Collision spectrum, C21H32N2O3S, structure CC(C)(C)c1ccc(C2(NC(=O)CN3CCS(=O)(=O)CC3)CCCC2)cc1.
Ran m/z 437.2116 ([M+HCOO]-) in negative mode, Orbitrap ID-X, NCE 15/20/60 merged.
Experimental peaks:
44.9977 100
78.9854 5 CH3O2S-
273.1974 12 C17H25N2O-
299.2129 2 C19H27N2O-
391.2060 47 C21H31N2O3S-
437.2115 9
